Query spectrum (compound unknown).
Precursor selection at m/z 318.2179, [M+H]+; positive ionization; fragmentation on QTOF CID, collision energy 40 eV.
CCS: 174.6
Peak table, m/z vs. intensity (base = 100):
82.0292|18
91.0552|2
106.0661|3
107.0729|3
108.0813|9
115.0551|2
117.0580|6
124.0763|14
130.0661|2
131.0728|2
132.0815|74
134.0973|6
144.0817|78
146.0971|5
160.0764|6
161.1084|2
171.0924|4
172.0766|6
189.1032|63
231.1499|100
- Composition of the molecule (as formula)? C18H27N3O2
- Structure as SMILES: CC(C)N1CCC(Nc2ccccc2CN2CCOCC2)C1=O
